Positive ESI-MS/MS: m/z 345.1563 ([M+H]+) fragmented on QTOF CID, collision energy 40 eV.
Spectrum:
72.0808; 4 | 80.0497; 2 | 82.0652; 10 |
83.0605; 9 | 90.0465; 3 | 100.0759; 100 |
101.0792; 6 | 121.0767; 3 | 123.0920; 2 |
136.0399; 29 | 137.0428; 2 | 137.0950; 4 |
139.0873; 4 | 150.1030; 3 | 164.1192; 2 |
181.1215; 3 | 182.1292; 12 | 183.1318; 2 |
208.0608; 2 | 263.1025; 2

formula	C17H20N4O4
name	1-[2-methyl-2-(1-methyl-1H-pyrazol-4-yl)morpholin-4-yl]-2-(3-nitrophenyl)ethan-1-one
smiles	Cn1cc(C2(C)CN(C(=O)Cc3cccc([N+](=O)[O-])c3)CCO2)cn1
